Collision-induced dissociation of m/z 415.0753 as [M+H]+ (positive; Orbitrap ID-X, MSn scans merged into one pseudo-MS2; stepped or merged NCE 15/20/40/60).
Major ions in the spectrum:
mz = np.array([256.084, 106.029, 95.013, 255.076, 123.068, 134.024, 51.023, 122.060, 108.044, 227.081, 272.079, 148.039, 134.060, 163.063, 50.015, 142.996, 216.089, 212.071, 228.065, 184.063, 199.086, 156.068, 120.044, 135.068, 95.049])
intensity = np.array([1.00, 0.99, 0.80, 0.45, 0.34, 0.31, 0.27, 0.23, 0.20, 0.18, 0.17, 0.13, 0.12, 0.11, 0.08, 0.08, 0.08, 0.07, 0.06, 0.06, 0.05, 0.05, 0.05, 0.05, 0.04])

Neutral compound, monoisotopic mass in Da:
414.0686
Peak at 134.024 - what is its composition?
C7H4NO2+
Determine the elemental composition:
C20H15FN2O5S
Best-matching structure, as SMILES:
COc1ccc(Nc2oc(-c3ccco3)nc2S(=O)(=O)c2ccc(F)cc2)cc1
